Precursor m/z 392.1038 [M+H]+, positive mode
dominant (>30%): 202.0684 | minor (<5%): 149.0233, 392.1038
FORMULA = C19H16F3N3OS
SMILES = Cc1sc(CCNC(=O)c2ccc(C(F)(F)F)nc2)nc1-c1ccccc1
INSTRUMENT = Orbitrap ID-X
COLLISION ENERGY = 30% (normalized)
